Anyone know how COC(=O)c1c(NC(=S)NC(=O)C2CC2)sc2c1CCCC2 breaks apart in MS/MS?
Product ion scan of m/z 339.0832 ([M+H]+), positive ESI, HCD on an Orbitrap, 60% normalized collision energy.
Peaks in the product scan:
strong (>30%): 69.0334 180.0478 222.0043
medium (5-30%): 41.0386 105.0335 179.0641 197.0090 229.0067 239.0307
weak (<5%): 86.0599 135.0264 195.0168
